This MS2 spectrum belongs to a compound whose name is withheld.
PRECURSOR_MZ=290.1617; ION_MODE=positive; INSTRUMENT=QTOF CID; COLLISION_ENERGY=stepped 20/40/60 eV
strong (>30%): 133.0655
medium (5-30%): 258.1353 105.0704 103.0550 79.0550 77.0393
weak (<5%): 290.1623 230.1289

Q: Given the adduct [M+H]+, what is the neutral mass? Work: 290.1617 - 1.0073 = 289.1544 Da.
Within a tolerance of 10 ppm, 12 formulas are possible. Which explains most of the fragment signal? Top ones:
C14H19N5O2 +1.9 ppm, 100%
C11H20FN5O3 -2.1 ppm, 32%
C12H24N3O3P -3.8 ppm, 30%
C11H23ClF3N3 +4.0 ppm, 60%
C9H20ClN9 +4.9 ppm, 87%
The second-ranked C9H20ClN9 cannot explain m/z 258.1353, whereas C14H19N5O2 assigns it as C13H16N5O+.
Taking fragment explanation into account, C14H19N5O2 ranks highest (+1.9 ppm; RDBE 8).
Formulas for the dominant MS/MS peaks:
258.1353 C13H16N5O+, loss of methanol (CH4O)
133.0655 C9H9O+, loss of C5H11N5O
105.0704 C8H9+, loss of C6H11N5O2
103.0550 C8H7+, loss of C6H13N5O2
79.0550 C6H7+, loss of C8H13N5O2
77.0393 C6H5+, loss of C8H15N5O2; phenyl
Fragment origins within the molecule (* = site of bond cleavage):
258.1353 *CC(C)(NC(=O)c1ccc(CC)cc1)c1nn[nH]n1
133.0655 *C(=O)c1ccc(CC)cc1
105.0704 *c1ccc(CC)cc1
103.0550 *c1ccc(CC)cc1
Pretty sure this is 4-ethyl-N-[1-methoxy-2-(2H-1,2,3,4-tetrazol-5-yl)propan-2-yl]benzamide, C14H19N5O2, SMILES CCc1ccc(C(=O)NC(C)(COC)c2nn[nH]n2)cc1.
